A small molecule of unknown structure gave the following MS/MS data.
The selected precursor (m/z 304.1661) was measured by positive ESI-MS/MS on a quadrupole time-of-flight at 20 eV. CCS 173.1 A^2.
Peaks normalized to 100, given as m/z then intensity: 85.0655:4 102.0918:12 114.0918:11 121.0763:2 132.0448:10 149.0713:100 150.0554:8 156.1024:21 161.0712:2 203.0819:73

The [M+H]+ assignment implies a neutral mass of 304.1661 - 1.0073 = 303.1588 Da.
Exam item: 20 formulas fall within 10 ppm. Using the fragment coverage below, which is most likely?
C9H21N9OS -0.5 ppm, 51%
C16H21N3O3 +1.8 ppm, 98%
C10H22N7O2P +5.2 ppm, 63%
C9H18FN9O2 +6.8 ppm, 93%
C14H20F3N3O +9.8 ppm, 51%
Since C16H21N3O3 explains more fragment intensity than any rival, it was chosen (+1.8 ppm, RDBE 8).
Major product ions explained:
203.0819 C11H11N2O2+, loss of C5H11NO
149.0713 C8H9N2O+, loss of C8H13NO2
114.0918 C6H12NO+, loss of C10H10N2O2
102.0918 C5H12NO+, loss of C11H10N2O2
85.0655 C5H9O+, loss of C11H13N3O2
Which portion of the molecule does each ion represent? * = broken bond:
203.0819 *CCc1nc(COc2ccccc2)no1
114.0918 *CNC(=O)C(C)(C)C
102.0918 *NC(=O)C(C)(C)C
85.0655 *C(=O)C(C)(C)C
The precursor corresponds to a C16H21N3O3 species with structure CC(C)(C)C(=O)NCCc1nc(COc2ccccc2)no1.
